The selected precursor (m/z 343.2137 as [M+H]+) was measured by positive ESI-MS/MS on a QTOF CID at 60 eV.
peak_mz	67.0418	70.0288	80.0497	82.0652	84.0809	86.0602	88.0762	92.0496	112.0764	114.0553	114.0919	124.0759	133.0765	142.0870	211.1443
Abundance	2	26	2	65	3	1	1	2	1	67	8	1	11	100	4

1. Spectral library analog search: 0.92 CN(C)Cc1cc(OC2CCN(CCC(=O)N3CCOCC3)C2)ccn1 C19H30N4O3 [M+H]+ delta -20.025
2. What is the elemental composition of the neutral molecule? C19H26N4O2
3. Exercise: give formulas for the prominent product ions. 142.0870 C7H12NO2+, 133.0765 C8H9N2+, 114.0553 C5H8NO2+, 82.0652 C5H8N+, 70.0288 C3H4NO+
4. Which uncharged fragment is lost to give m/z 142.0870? C12H15N3
5. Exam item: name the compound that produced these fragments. 3-[2-(1-methyl-1H-1,3-benzodiazol-2-yl)pyrrolidin-1-yl]-1-(morpholin-4-yl)propan-1-one
6. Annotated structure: Cn1c(C2CCCN2CCC(=O)N2CCOCC2)nc2ccccc21
